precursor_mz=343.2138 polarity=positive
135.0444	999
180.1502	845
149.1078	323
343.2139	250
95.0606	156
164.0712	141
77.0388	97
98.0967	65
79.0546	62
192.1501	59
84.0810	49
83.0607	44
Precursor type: [M+H]+
Which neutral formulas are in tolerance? C19H26N4O2 (+2.8 ppm), C15H31FO7 (+3.3 ppm), C14H32FN2O4P (-5.4 ppm); 33 CHNOPSFCl formulas within 10 ppm
Determine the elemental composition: C19H26N4O2
Deduce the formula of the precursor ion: C19H27N4O2+
Peak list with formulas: 180.1502 C10H18N3+, 164.0712 C9H10NO2+, 149.1078 C9H13N2+, 135.0444 C8H7O2+, 98.0967 C6H12N+, 95.0606 C5H7N2+, 79.0546 C6H7+, 77.0388 C6H5+
In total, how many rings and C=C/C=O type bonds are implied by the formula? 9
Best-matching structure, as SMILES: CN1CCCC(CNCc2cccc3c2OCO3)C1c1ccnn1C
Instrument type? Bruker timsTOF Pro 2
Which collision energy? 20/40/60 eV combined
Collision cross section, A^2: 176.7
